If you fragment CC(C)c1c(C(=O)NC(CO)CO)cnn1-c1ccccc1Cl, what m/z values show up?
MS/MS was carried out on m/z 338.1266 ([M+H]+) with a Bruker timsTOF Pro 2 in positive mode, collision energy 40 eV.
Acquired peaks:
Intense: 247.0635 [C13H12ClN2O+] | Moderate: 138.0111,179.0380 [C9H8ClN2+],180.0575,183.0918 [C12H11N2+],197.0705 [C12H9N2O+],211.0867 [C13H11N2O+],219.0687 [C12H12ClN2+],221.0838 [C12H14ClN2+],229.0512 [C13H10ClN2+],231.0320 [C12H8ClN2O+],232.0397
CCS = 180.5
